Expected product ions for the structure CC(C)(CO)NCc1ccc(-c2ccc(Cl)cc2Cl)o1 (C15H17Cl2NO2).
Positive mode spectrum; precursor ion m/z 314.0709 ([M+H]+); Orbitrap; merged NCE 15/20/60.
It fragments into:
major: 162.023,224.987
moderate: 172.955
minor: 161.015,179.026,189.021,196.992
